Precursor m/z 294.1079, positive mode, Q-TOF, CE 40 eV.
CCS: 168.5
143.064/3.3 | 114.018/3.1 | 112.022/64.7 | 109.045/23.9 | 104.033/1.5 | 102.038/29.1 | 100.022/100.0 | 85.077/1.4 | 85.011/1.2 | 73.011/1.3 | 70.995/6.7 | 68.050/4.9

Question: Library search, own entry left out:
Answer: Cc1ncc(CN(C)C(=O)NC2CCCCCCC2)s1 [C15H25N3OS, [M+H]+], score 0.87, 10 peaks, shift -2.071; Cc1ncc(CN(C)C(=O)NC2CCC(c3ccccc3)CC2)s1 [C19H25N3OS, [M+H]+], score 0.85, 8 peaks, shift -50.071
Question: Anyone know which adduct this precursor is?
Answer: [M+H]+
Question: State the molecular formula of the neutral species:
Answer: C14H16FN3OS
Question: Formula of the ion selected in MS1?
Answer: C14H17FN3OS+
Question: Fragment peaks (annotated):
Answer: 112.022 C5H6NS+, 109.045 C7H6F+, 100.022 C4H6NS+
Question: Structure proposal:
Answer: n1cc(CN(C)C(=O)NCc2ccccc2F)sc1C
